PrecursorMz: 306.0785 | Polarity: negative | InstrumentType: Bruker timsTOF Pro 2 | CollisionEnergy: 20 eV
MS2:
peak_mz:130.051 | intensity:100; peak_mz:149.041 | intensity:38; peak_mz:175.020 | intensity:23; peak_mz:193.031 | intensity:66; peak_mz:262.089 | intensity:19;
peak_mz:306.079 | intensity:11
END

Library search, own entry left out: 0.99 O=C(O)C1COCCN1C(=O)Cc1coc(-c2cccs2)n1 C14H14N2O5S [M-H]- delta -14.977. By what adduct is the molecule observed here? [M-H]-. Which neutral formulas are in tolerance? C15H14FNO5 (+0.6 ppm), C10H17N3O6S (+6.4 ppm), C9H19ClFNO7 (+7.7 ppm), C15H15ClFN3O (-9.7 ppm); 52 CHNOPSFCl formulas within 10 ppm. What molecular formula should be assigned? C15H14FNO5. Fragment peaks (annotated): 262.089 C14H13FNO3-, 175.020 C10H4FO2-, 149.041 C9H6FO-, 130.051 C5H8NO3-. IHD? 9. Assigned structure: O=C(O)C1COCCN1C(=O)Cc1coc2cc(F)ccc12.
